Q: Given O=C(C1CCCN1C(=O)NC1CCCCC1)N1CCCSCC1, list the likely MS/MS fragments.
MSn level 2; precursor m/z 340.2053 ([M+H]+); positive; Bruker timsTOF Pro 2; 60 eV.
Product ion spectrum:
strong (>30%): 70.067 [C4H8N+] 118.069 [C5H12NS+]
medium (5-30%): 83.087 [C6H11+] 90.038 [C3H8NS+] 101.043 [C5H9S+] 116.017 [C4H6NOS+] 144.049 [C6H10NOS+]
weak (<5%): 68.052 [C4H6N+] 73.012 [C3H5S+] 75.028 [C3H7S+] 116.053 [C5H10NS+] 139.087 [C7H11N2O+]
CCS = 186.0
